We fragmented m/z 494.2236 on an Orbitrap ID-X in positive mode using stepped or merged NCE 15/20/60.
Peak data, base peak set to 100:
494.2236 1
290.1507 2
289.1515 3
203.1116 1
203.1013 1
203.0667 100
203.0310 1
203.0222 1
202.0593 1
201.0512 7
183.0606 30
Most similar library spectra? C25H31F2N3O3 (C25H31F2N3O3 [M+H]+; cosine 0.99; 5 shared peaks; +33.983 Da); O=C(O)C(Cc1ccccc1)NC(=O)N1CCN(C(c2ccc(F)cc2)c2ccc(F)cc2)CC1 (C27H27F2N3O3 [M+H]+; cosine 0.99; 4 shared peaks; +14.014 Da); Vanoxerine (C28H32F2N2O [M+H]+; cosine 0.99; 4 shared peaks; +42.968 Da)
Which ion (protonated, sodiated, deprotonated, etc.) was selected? [M+H]+
Formulas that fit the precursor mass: C25H36ClN3O3S (-0.5 ppm), C18H35F4N5O2S2 (-1.0 ppm), C27H37Cl2NO3 (+2.6 ppm), C28H29F2N3O3 (-2.8 ppm), C15H36N5O11P (+2.9 ppm); 120 CHNOPSFCl formulas within 5 ppm
Which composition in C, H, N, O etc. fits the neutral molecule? C28H29F2N3O3
Product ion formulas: 289.1515 C17H19F2N2+; 203.0667 C13H9F2+; 201.0512 C13H7F2+; 183.0606 C13H8F+
Which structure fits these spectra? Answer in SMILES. COC(=O)C(Cc1ccccc1)NC(=O)N1CCN(C(c2ccc(F)cc2)c2ccc(F)cc2)CC1
